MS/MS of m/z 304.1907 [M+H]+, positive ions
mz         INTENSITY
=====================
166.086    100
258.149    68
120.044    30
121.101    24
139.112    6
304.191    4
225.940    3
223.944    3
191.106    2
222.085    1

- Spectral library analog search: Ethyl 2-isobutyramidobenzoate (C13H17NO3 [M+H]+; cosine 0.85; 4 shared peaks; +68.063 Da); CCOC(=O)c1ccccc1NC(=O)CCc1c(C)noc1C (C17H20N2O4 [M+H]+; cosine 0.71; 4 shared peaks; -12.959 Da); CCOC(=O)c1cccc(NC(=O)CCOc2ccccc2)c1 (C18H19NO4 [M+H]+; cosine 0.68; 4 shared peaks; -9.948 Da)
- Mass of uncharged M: 303.1834
- Which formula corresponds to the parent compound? C18H25NO3
- What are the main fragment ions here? 258.149 C16H20NO2+; 166.086 C9H12NO2+; 139.112 C9H15O+; 121.101 C9H13+; 120.044 C7H6NO+
- Which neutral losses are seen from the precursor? C2H6O (ethanol) to 258.149
- Structure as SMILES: CCOC(=O)c1ccccc1NC(=O)CCC1CCCCC1
- Instrument: Orbitrap ID-X
- Which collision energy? NCE 15%
